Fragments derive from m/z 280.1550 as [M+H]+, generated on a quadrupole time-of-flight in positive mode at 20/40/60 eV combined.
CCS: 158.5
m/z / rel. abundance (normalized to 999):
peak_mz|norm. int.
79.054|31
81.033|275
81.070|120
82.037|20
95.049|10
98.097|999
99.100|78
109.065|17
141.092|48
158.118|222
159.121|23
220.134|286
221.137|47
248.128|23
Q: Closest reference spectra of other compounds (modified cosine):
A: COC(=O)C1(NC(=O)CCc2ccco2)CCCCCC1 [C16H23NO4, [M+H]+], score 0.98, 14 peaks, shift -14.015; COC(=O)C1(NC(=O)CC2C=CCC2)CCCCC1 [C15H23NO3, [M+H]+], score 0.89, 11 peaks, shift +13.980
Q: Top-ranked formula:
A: C15H21NO4
Q: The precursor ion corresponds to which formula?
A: C15H22NO4+
Q: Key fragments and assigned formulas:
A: 220.134 C13H18NO2+; 158.118 C8H16NO2+; 141.092 C8H13O2+; 98.097 C6H12N+; 81.070 C6H9+; 81.033 C5H5O+; 79.054 C6H7+
Q: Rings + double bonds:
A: 6
Q: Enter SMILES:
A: COC(=O)C1(NC(=O)CCc2ccco2)CCCCC1
Q: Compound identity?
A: methyl 1-[3-(furan-2-yl)propanamido]cyclohexane-1-carboxylate
